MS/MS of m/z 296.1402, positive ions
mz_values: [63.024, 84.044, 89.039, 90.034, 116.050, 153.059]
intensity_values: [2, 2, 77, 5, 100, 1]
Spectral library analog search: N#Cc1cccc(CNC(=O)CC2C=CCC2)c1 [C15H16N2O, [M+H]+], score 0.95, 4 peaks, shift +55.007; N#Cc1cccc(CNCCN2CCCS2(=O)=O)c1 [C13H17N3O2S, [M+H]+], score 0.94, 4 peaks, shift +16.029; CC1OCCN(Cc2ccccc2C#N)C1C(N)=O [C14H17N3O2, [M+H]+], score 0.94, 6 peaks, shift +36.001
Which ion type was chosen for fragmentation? [M+H]+
Calc. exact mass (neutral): 295.1321
Candidate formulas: C8H19FN7O2P (+2.5 ppm), C17H17N3O2 (+2.9 ppm), C12H23FNO4P (-6.6 ppm), C10H14FN9O (+8.1 ppm); 22 CHNOPSFCl formulas within 10 ppm
What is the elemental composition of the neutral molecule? C17H17N3O2
What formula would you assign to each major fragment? 116.050 C8H6N+, 90.034 C6H4N+, 89.039 C7H5+
Best-matching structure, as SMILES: CC#CCNC(=O)C1CCC(=O)N1Cc1cccc(C#N)c1
Which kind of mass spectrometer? Bruker timsTOF Pro 2
Which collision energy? 60 eV
Collision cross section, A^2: 176.9
